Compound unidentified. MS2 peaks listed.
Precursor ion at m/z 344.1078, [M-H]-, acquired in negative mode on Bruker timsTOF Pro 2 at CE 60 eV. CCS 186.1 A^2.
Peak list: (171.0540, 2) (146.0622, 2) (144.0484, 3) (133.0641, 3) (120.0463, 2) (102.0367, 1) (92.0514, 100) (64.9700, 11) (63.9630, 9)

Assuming [M-H]-, subtracting the adduct gives 344.1078 + 1.0073 = 345.1151 Da for the neutral.
72 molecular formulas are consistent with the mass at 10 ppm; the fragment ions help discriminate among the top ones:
C17H19N3O3S +1.1 ppm, 98%
C14H20FN3O4S -2.3 ppm, 100%
C15H24NO4PS -3.7 ppm, 100%
C11H20N7O2PS +4.0 ppm, 100%
C12H19F4N3O2S +4.8 ppm, 100%
Fragment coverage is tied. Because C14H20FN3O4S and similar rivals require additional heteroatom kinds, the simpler C17H19N3O3S is chosen (+1.1 ppm; RDBE 10).
Given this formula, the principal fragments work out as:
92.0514 C6H6N-, loss of C11H12N2O3S
64.9700 HO2S-, loss of C17H17N3O
63.9630 O2S-, loss of C17H18N3O
Annotation: n1cc(CNS(=O)(=O)C2CN(C(=O)c3ccccc3)C2)ccc1C, C17H19N3O3S
